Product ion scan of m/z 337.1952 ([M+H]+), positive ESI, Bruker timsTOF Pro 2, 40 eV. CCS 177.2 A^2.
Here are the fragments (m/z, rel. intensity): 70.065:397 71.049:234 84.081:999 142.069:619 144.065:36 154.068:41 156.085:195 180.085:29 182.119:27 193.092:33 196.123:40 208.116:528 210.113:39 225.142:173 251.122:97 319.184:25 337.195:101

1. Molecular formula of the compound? C18H28N2O2S
2. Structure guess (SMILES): CC(C)(C)c1csc(C2CCCCN2C(=O)CC2CCCO2)n1
